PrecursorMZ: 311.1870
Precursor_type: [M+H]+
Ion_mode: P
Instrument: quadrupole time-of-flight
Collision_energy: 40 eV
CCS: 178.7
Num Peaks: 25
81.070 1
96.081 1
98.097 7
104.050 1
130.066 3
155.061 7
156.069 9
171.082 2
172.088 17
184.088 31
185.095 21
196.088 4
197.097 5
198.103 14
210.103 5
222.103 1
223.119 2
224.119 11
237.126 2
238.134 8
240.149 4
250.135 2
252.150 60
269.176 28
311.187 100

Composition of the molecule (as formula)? C18H22N4O
Report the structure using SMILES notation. CC(=O)NCC1CCN(c2ccnc(-c3ccccc3)n2)CC1
